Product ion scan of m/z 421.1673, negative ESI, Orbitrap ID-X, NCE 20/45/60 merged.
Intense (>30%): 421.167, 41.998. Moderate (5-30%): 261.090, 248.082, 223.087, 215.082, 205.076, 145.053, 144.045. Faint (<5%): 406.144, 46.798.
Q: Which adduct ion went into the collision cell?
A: [M-H]-
Q: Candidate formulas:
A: C26H22N4O2 (+0.7 ppm), C18H32ClN2O5P (+2.0 ppm), C21H23ClN8 (+2.7 ppm); 87 CHNOPSFCl formulas within 5 ppm
Q: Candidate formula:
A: C26H22N4O2
Q: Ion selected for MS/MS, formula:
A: C26H21N4O2-
Q: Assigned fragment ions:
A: 248.082 C15H10N3O-, 215.082 C12H11N2O2-, 205.076 C14H9N2-, 144.045 C9H6NO-, 41.998 CNO-
Q: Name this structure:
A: N-[2-(5-METHOXY-1H-INDOL-3-YL)ETHYL]-2-(PYRIDIN-2-YL)QUINOLINE-4-CARBOXAMIDE
Q: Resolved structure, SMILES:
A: COc1ccc2[nH]cc(CCNC(=O)c3cc(-c4ccccn4)nc4ccccc34)c2c1
